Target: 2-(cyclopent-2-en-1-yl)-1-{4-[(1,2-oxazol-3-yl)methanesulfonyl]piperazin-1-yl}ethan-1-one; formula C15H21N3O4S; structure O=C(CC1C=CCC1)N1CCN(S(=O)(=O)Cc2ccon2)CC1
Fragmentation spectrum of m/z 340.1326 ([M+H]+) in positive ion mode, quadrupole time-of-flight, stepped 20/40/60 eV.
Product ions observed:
- Weak, ≤ 5 %: 258.055 [C9H12N3O4S+]	109.065 [C7H9O+]	99.092 [C5H11N2+]	86.084 [C4H10N2+]	79.054 [C6H7+]
- Medium, 5–30 %: 87.092 [C4H11N2+]	85.076 [C4H9N2+]	81.070 [C6H9+]
- Strong, > 30 %: 340.133 [C15H22N3O4S+]	232.076 [C8H14N3O3S+]
